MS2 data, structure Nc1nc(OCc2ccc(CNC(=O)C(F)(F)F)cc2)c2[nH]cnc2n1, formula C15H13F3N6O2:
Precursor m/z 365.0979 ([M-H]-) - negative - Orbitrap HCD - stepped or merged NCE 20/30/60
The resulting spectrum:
41.9982 5 CNO-
68.9955 11 CF3-
106.0281 69 C4H2N4-
112.0016 2 C2HF3NO-
133.0153 13 C5HN4O-
149.0342 100
150.0421 29 C5H4N5O-
252.0885 17 C13H10N5O-
295.0939 33 C14H11N6O2-
322.0909 18 C14H11F3N5O-
365.0965 50 C15H12F3N6O2-
